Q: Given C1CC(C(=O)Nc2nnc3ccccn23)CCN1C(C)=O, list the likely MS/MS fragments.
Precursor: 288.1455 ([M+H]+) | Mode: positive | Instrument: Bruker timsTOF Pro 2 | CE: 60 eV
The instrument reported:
66.0339:109 67.0544:60 68.0495:26 77.0384:47 78.0350:23 80.0486:38 82.0651:49 84.0807:673 93.0449:999 94.0655:150 108.0550:71 112.0757:266 135.0671:873
CCS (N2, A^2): 160.3
